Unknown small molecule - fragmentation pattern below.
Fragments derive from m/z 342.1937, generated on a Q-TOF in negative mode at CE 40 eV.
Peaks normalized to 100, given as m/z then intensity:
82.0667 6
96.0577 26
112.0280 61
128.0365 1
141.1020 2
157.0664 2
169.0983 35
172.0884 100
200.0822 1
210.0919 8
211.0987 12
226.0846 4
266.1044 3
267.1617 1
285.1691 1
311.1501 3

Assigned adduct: [M-H]-. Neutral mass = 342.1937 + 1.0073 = 343.2010 Da.
The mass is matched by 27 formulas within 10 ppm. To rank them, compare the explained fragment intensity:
C18H25N5O2 +0.4 ppm, 99%
C9H27FN9O2P +0.1 ppm, 95%
C18H30FNO2S +8.3 ppm, 59%
C16H24F3N5 +7.6 ppm, 56%
The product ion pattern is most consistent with C18H25N5O2 (mass error +0.4 ppm, RDBE 9).
With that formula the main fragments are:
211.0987 C12H11N4-, loss of C6H13NO2
172.0884 C10H10N3-, loss of C8H14N2O2
169.0983 C8H13N2O2-, loss of C10H11N3
96.0577 C4H6N3-, loss of C14H18N2O2
82.0667 C5H8N-, loss of C13H16N4O2
Candidate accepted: CNC(=O)C(CC(C)C)NC(=O)c1ccc(-n2nc(C)nc2C)cc1, C18H25N5O2.
